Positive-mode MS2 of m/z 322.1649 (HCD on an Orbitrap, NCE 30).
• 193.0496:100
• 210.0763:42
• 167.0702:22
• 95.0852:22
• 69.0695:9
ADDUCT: [M+H]+
CANDIDATE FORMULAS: C17H23NO5 (0.0 ppm), C12H24ClN5O3 (+2.7 ppm), C11H24N5O4P (+3.2 ppm), C10H20F5N5O (-3.7 ppm); 13 CHNOPSFCl formulas within 5 ppm
FORMULA: C17H23NO5
FRAGMENTS: 210.0763 C10H12NO4+, 193.0496 C10H9O4+, 167.0702 C9H11O3+, 95.0852 C7H11+, 69.0695 C5H9+
SMILES: COc1cc(C(=O)NC2CCOC(C)(C)C2)cc2c1OCCO2
